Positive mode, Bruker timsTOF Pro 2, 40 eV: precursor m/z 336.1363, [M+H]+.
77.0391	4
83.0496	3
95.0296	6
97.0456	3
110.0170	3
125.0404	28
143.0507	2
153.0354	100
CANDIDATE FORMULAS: C16H18FN3O4 (+2.7 ppm), C14H23F2N3S2 (-3.3 ppm), C12H22F4NO3P (+5.0 ppm), C10H23ClFN3O6 (+9.2 ppm); 60 CHNOPSFCl formulas within 10 ppm
FORMULA: C16H18FN3O4
FRAGMENTS: 153.0354 C8H6FO2+; 125.0404 C7H6FO+; 95.0296 C6H4F+; 77.0391 C6H5+
GROUPS: amide, methoxy, benzene ring, aryl fluoride
SMILES: O=C(NCC1CCOC1c1nc(C)no1)c1ccc(F)c(OC)c1
